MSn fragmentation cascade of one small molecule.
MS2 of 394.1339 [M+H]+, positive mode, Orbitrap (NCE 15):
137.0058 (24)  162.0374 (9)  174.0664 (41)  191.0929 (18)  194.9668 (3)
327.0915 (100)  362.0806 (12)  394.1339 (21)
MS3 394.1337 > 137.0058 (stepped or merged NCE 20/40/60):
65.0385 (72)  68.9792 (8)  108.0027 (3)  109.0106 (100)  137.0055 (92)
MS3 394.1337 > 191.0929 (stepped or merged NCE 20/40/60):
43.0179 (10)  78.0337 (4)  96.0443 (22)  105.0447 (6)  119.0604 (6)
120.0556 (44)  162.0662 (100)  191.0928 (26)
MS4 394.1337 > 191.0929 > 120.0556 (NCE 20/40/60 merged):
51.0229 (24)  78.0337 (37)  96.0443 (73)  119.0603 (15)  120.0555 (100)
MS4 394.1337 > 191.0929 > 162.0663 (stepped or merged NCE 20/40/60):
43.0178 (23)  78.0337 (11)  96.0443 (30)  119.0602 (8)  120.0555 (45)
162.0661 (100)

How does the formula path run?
C20H20N5O2S+ -(C13H15N5O)-> C7H5OS+
C20H20N5O2S+ -(C11H9NOS)-> C9H11N4O+ -(C3H5NO)-> C6H6N3+
C20H20N5O2S+ -(C11H9NOS)-> C9H11N4O+ -(CH3N)-> C8H8N3O+
FORMULA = C20H19N5O2S
SMILES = O=C(CC(c1ccsc1)n1cccc1)NCCc1nc(-c2ccccn2)no1
